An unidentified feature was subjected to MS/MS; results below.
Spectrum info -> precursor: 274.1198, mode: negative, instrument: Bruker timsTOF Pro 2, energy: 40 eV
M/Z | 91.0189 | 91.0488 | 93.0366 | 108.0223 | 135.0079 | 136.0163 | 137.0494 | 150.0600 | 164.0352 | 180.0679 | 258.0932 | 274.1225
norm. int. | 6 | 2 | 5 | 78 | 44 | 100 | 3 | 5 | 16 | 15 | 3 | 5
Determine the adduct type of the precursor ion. [M-H]-
Precursor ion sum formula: C14H16N3O3-
Note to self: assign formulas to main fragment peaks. 258.0932 C13H12N3O3-, 180.0679 C9H10NO3-, 164.0352 C8H6NO3-, 93.0366 C6H5O-, 91.0189 C6H3O-
Q: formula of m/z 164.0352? C8H6NO3-
Neutral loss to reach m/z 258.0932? CH4
Neutral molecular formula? C14H17N3O3
What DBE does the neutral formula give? 8
Functional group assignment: amide; phenol; methoxy; benzene ring; pyrazole
Write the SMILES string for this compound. c1(CN(C)C(=O)c2ccc(OC)cc2O)cnn(C)c1
